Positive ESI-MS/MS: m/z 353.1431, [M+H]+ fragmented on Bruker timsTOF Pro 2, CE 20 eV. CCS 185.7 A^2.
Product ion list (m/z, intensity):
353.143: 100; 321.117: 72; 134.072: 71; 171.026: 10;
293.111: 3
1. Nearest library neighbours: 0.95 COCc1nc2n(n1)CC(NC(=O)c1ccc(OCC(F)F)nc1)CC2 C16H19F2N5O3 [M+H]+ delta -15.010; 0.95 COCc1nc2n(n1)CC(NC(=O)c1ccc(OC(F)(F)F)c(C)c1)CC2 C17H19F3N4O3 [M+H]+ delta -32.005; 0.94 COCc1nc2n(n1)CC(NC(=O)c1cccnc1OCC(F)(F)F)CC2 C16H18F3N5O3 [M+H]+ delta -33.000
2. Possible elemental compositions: C16H18F2N4O3 (+3.2 ppm), C10H20N6O8 (+4.4 ppm), C10H21ClN8O4 (-4.6 ppm), C19H17FN4O2 (+6.4 ppm); 76 CHNOPSFCl formulas within 10 ppm
3. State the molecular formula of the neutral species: C16H18F2N4O3
4. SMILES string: COCc1nc2n(n1)CC(NC(=O)c1ccc(OC(F)F)cc1)CC2
5. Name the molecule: 4-(difluoromethoxy)-N-[2-(methoxymethyl)-5H,6H,7H,8H-[1,2,4]triazolo[1,5-a]pyridin-6-yl]benzamide
